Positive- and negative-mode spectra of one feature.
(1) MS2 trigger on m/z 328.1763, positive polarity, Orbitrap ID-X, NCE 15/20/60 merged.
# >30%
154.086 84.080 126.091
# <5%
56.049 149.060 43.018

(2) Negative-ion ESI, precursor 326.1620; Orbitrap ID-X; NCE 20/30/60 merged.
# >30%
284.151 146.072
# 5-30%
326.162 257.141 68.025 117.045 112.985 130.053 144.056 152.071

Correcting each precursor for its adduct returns 327.1690 from 328.1763 as [M+H]+; 327.1693 from 326.1620 as [M-H]-.
Best-fit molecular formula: C17H21N5O2
Fragment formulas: from the [M+H]+ precursor, 154.086 C8H12NO2+; 126.091 C7H12NO+; 84.080 C5H10N+
Predicted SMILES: C(=O)(NCc1cccc(-n2cncn2)c1)C1CCCCN1C(C)=O
